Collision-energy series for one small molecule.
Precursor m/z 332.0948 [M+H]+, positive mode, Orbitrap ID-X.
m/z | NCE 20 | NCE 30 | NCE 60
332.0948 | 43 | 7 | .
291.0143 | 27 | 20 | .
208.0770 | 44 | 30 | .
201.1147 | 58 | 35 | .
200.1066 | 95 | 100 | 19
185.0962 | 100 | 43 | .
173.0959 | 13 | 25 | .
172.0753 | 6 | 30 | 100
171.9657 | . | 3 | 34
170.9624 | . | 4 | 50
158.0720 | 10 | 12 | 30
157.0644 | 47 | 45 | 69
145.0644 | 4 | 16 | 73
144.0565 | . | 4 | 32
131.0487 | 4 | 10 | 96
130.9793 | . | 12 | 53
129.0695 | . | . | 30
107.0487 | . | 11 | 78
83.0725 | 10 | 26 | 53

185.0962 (C13H13O+) rules the low-energy spectrum, and 172.0753 (C11H10NO+) rules the high-energy one.
{"formula": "C17H17NO4S", "smiles": "O=S(=O)(c1ccoc1)N1CCCC2(C=Cc3ccccc3O2)C1"}
